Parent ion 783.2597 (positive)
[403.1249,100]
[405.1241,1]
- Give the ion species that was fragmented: [2M+Na]+
- Suggest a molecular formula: C19H19F3N2O3
- MS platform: Bruker timsTOF Pro 2
- Energy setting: 40 eV
- Collision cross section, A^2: 276.9
